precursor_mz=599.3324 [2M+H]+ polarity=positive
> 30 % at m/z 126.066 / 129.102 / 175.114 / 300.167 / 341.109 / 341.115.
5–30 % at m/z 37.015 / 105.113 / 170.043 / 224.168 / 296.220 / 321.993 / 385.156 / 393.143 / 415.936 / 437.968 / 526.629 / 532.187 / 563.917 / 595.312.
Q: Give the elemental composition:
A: C17H21N3O2
Q: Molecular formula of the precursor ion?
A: C34H43N6O4+
Q: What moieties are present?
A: amide; methoxy; benzene ring; imidazole
Q: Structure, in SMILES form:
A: c1cc(C2(NC(=O)c3cn(C)cn3)CCCC2)ccc1OC
Q: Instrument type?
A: Bruker timsTOF Pro 2
Q: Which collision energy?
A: stepped 20/40/60 eV
Q: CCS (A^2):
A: 231.8
